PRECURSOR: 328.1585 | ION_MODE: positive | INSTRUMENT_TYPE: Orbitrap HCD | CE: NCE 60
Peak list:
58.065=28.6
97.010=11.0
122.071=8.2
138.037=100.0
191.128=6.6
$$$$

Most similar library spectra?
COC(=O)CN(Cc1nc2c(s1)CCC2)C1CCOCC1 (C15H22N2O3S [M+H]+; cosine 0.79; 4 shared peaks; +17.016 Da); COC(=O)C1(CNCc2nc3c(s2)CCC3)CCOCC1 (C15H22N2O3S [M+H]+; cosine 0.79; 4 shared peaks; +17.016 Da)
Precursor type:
[M+H]+
So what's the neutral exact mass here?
327.1518
Chemical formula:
C17H21N5S
Fragment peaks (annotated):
191.128 C10H15N4+, 138.037 C7H8NS+, 122.071 C6H8N3+, 58.065 C3H8N+
Q: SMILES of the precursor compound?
N1(Cc2nc3c(s2)CCC3)CC2CN(c3ncccn3)CC2C1
Proposed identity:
2-[5-({4H,5H,6H-cyclopenta[d][1,3]thiazol-2-yl}methyl)-octahydropyrrolo[3,4-c]pyrrol-2-yl]pyrimidine
